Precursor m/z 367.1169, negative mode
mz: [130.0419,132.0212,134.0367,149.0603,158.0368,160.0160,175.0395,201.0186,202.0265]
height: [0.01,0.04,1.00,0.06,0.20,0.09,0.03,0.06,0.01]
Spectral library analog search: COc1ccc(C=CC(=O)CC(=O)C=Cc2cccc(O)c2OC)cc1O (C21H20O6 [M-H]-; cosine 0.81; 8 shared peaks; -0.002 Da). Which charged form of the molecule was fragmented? [M-H]-. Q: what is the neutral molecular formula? C21H20O6. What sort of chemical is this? Diarylheptanoids / Linear diarylheptanoids. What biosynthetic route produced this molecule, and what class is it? Shikimates and Phenylpropanoids / Diarylheptanoids / Linear diarylheptanoids. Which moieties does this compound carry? ketone, phenol, methoxy, benzene ring. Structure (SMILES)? COc1cc(C=CC(=O)CC(=O)C=Cc2ccc(O)c(OC)c2)ccc1O. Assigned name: curcumin. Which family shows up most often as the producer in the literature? Zingiberaceae. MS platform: Orbitrap ID-X. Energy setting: NCE 60%.
